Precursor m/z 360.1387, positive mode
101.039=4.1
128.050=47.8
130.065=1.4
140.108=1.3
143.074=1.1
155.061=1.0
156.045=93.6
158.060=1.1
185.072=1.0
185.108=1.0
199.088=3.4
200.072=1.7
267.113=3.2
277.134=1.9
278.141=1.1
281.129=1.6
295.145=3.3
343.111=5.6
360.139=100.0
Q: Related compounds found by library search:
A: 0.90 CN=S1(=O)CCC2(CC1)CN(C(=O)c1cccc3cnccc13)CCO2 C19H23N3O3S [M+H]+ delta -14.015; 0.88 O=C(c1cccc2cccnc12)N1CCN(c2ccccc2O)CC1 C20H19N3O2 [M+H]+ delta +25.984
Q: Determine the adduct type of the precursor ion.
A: [M+H]+
Q: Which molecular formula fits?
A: C18H21N3O3S
Q: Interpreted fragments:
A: 343.111 C18H19N2O3S+, 156.045 C10H6NO+, 128.050 C9H6N+
Q: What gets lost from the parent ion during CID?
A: H3N (ammonia) to 343.111
Q: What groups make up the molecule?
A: amide, benzene ring, pyridine, morpholine
Q: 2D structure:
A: N=S1(=O)CCC2(CC1)CN(C(=O)c1ccc3ccncc3c1)CCO2
Q: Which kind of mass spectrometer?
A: Bruker timsTOF Pro 2
Q: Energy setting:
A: stepped 20/40/60 eV
Q: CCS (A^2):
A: 191.0
